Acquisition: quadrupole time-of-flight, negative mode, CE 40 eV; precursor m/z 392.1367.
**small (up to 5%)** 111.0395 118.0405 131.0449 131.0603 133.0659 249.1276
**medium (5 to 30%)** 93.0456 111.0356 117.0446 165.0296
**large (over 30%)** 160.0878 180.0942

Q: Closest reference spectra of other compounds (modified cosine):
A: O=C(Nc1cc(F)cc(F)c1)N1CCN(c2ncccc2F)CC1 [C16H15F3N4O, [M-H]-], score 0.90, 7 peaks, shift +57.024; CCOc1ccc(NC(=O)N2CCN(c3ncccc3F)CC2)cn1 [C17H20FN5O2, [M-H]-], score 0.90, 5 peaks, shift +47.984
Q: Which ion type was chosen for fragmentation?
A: [M+HCOO]-
Q: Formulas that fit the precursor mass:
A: C16H18FN5O3 (-2.5 ppm), C11H21F4N5OS (-5.2 ppm), C10H25N3O8S (+6.5 ppm), C11H24ClF2N5OS (+7.7 ppm); 63 CHNOPSFCl formulas within 10 ppm
Q: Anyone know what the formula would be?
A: C16H18FN5O3
Q: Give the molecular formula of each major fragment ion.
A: 180.0942 C9H11FN3-; 165.0296 C7H5N2O3-; 160.0878 C9H10N3-; 111.0356 C5H4FN2-; 93.0456 C5H5N2-
Q: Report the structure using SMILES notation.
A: NC(=O)c1ccc(CNC(=O)N2CCN(c3ncccc3F)CC2)o1
